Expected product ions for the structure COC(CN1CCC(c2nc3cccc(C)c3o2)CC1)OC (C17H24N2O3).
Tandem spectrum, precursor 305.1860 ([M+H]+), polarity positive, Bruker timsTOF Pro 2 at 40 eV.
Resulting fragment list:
Ion m/z      height
=========================
140.1077     1.00
186.0924     0.72
200.1082     0.42
174.0923     0.41
151.1001     0.35
136.0763     0.34
108.0814     0.31
273.1611     0.25
Ion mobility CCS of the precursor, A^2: 172.1
